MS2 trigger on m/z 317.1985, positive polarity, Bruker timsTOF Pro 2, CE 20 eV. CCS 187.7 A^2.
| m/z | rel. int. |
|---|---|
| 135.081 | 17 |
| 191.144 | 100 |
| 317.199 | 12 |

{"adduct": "[M+H]+", "candidate_formulas": "C9H26ClFN8O (+3.2 ppm), C17H24N4O2 (+4.1 ppm), C22H24N2 (-8.6 ppm), C10H21FN10O (+9.0 ppm); 19 CHNOPSFCl formulas within 10 ppm", "formula": "C17H24N4O2", "fragments": "191.144 C13H19O+; 135.081 C9H11O+", "rdbe": "8", "smiles": "CC(C)COc1ccc(C(C)(C)C(=O)NCc2nnc[nH]2)cc1"}
